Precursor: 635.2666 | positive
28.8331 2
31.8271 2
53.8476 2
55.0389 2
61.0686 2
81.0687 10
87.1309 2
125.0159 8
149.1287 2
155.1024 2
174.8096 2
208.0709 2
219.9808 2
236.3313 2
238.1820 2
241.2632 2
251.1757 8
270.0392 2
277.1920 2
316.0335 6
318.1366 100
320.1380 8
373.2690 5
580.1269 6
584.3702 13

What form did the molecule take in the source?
[2M+H]+
If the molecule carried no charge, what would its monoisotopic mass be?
317.1295
Empirical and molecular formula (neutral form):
C17H20ClN3O
What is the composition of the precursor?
C34H41Cl2N6O2+
Interpreted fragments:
318.1366 C17H21ClN3O+, 125.0159 C7H6Cl+
Any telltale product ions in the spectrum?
125.0159 = chlorobenzyl
Elucidated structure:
Cc1nn(C)c(C)c1C(=O)N1CC(Cc2ccccc2Cl)C1
Which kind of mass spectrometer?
Bruker timsTOF Pro 2
Which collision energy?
stepped 20/40/60 eV
Collision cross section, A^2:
244.4
